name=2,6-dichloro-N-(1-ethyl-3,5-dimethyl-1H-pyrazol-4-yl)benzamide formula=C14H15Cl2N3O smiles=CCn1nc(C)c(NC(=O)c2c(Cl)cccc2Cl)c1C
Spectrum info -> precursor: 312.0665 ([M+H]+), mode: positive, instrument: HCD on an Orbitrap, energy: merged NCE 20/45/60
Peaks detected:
**intense** 172.9554 [C7H3Cl2O+], 312.0664 [C14H16Cl2N3O+]
**moderate** 95.0601 [C5H7N2+], 123.0915 [C7H11N2+], 284.0358 [C12H12Cl2N3O+]
**faint** 266.0249 [C12H10Cl2N3+], 294.0563 [C14H14Cl2N3+]
